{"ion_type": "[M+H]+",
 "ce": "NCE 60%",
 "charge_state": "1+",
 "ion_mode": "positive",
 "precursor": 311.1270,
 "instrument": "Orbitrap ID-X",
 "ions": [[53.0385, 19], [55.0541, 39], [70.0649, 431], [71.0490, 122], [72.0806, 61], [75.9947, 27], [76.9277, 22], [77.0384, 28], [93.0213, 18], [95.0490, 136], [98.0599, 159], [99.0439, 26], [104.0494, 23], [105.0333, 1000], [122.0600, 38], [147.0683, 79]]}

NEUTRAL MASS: 310.1197
CANDIDATE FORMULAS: C14H19ClN4O2 (+0.2 ppm), C12H15FN6O3 (+2.4 ppm), C11H20ClFN4O3 (-3.5 ppm), C13H23ClO6 (+4.5 ppm); 23 CHNOPSFCl formulas within 5 ppm
FORMULA: C14H19ClN4O2
CLASS: Benzoic acids and derivatives
SMILES: NC(=O)C(CCCN=C(N)CCl)NC(=O)c1ccccc1
NAME: Cl-amidine
